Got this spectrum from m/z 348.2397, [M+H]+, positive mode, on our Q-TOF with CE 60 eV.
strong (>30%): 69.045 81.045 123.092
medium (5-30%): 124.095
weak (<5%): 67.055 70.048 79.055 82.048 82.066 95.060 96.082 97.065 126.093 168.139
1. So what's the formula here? C18H29N5O2
2. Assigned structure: O1CCC(C(NC(C)CCn2cccn2)c2nc(C(C)C)no2)CC1
